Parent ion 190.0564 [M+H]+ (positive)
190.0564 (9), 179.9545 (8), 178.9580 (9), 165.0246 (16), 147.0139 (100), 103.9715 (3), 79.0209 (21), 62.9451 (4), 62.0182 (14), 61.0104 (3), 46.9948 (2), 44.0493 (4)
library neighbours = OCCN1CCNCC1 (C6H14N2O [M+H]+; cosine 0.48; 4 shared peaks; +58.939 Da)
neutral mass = 189.0490
formula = C6H12N3PS
name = thiotepa
smiles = S=P(N1CC1)(N1CC1)N1CC1
instrument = Orbitrap ID-X
collision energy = NCE 15%
